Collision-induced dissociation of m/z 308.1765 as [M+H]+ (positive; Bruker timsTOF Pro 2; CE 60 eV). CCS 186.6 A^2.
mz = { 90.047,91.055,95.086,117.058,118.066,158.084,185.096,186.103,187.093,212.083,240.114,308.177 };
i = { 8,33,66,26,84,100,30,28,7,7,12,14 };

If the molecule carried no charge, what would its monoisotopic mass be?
307.1685
Precursor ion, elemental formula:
C19H22N3O+
Base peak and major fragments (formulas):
240.114 C14H14N3O+, 186.103 C11H12N3+, 185.096 C13H13O+, 118.066 C8H8N+, 117.058 C8H7N+, 95.086 C7H11+, 91.055 C7H7+, 90.047 C7H6+
m/z 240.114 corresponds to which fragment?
C14H14N3O+
Loss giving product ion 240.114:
C5H8
Formula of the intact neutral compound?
C19H21N3O
RDBE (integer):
11
Key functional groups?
amide, benzene ring, pyrimidine
Proposed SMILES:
Cc1nccc(-c2cccc(NC(=O)C3CC4CCC3C4)c2)n1
Identity:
N-[3-(2-methylpyrimidin-4-yl)phenyl]bicyclo[2.2.1]heptane-2-carboxamide
